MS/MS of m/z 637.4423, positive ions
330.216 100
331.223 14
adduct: [2M+Na]+
formula: C17H29N3O2
fragments: 330.216 C17H29N3NaO2+
instrument: Bruker timsTOF Pro 2
collision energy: 20 eV
ccs: 250.3
